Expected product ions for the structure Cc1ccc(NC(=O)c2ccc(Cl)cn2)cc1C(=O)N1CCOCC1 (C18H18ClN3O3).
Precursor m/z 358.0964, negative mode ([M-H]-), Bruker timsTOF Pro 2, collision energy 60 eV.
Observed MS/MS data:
245.0931:4[C13H13N2O3-] 201.0660:8[C11H9N2O2-] 198.0753:6 178.0528:10 176.0691:9 176.0339:4 133.0559:5 132.0456:100[C8H6NO-] 116.0491:5[C8H6N-] 104.0497:16[C7H6N-]
Collision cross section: 190.0
